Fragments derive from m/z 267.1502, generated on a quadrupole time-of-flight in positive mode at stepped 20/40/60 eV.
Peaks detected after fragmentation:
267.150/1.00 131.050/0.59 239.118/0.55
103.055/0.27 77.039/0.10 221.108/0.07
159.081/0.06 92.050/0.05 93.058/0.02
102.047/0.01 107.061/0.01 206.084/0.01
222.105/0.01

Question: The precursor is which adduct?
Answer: [M+H]+
Question: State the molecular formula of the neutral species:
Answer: C17H18N2O
Question: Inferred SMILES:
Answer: O=C(NCc1cccnc1)c1ccc(C2CCC2)cc1
Question: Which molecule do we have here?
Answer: 4-cyclobutyl-N-[(pyridin-3-yl)methyl]benzamide
